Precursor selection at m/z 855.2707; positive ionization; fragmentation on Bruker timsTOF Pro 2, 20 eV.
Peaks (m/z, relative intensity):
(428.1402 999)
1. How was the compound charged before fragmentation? [2M+H]+
2. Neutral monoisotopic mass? 427.1314
3. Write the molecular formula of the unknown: C20H21N5O4S
4. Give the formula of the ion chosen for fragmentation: C40H43N10O8S2+
5. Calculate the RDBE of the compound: 13
